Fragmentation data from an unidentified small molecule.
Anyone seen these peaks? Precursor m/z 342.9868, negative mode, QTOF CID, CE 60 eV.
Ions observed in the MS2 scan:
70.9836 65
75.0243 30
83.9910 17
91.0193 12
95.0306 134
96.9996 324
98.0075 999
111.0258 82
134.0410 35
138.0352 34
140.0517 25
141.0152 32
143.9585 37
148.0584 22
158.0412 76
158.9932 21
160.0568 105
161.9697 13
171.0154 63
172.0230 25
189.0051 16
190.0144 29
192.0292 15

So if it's [M-H]-, the molecule itself is 342.9868 + 1.0073 = 343.9941 Da.
Of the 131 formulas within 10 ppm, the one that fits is C12H9FN2O5S2 (+1.1 ppm, RDBE 9).
MS2 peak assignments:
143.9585 C4H2NOS2-, loss of C8H6FNO4
111.0258 C6H4FO-, loss of C6H4N2O4S2
98.0075 C4H4NS-, loss of C8H4FNO5S
96.9996 C4H3NS-, loss of C8H5FNO5S
95.0306 C6H4F-, loss of C6H4N2O5S2
Proposed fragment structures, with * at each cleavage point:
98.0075 *Nc1ccsc1*
96.9996 *Nc1ccsc1*
95.0306 *c1cc(*)cc(F)c1
Formula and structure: C12H9FN2O5S2; NC(=O)c1sccc1NS(=O)(=O)c1cc(F)cc(C(=O)O)c1
